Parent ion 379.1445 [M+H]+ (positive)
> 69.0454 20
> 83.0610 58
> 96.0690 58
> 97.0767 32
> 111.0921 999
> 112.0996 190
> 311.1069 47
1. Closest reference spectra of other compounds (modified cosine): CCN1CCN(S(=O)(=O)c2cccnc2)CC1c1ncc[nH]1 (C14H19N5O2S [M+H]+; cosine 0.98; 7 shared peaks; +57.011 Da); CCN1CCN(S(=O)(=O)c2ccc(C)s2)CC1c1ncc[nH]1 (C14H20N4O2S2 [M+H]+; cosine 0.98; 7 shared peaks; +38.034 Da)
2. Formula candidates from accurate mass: C18H23F4O2P (+0.1 ppm), C17H22N4O4S (+2.8 ppm), C12H20ClF5N6 (+3.7 ppm), C14H20F2N4O6 (+5.6 ppm), C17H19FN4O5 (+8.7 ppm); 127 CHNOPSFCl formulas within 10 ppm
3. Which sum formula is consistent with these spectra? C17H22N4O4S
4. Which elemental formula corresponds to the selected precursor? C17H23N4O4S+
5. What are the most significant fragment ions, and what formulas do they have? 311.1069 C14H19N2O4S+, 112.0996 C6H12N2+, 111.0921 C6H11N2+, 97.0767 C5H9N2+, 96.0690 C5H8N2+, 83.0610 C4H7N2+
6. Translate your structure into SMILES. CCN1CCN(S(=O)(=O)c2cccc3c2OCCO3)CC1c1ncc[nH]1
7. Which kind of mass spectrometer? Bruker timsTOF Pro 2
8. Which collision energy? 40 eV
9. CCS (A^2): 183.4
